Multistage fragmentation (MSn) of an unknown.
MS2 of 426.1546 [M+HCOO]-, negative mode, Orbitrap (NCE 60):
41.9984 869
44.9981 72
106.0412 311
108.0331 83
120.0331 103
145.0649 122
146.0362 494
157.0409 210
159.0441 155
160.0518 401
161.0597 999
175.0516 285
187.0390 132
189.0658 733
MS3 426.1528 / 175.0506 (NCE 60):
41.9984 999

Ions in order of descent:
C19H20N7O5-, minus C10H13N5O3 gives C9H7N2O2-
{"formula": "C18H19N7O3", "smiles": "COc1ccc(NC(=O)NCc2cccc(C(N)=O)c2)cc1-n1nnnc1C"}
